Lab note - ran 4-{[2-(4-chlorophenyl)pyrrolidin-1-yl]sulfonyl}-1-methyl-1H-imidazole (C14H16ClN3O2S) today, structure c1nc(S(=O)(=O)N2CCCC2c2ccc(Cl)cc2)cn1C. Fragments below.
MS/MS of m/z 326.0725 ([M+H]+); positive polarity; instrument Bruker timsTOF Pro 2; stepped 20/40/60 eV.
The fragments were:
major	125.0156, 129.0702, 130.0780, 145.0072, 165.0470, 326.0735
moderate	115.0545, 128.0622, 162.0337, 174.0334
Ion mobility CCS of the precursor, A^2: 166.5
